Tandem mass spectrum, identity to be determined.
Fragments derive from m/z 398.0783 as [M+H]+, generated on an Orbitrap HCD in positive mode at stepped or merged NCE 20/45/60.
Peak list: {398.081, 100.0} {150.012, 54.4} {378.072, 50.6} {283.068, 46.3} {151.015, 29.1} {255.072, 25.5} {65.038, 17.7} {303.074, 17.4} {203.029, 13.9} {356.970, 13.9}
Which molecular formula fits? C17H14F3N3O3S
Chemical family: Pyrazoles
Translate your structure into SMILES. COc1ccc(-c2cc(C(F)F)nn2-c2ccc(S(N)(=O)=O)cc2)cc1F
Name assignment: Deracoxib
